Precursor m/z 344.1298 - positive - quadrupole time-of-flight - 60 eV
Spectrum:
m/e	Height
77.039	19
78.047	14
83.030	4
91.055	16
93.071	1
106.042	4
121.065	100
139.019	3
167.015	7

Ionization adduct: [M+H]+
Determine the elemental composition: C19H18FNO4
What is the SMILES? COc1ccc(CN(C(=O)c2ccc(C(=O)O)cc2F)C2CC2)cc1
Putative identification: 4-{cyclopropyl[(4-methoxyphenyl)methyl]carbamoyl}-3-fluorobenzoic acid
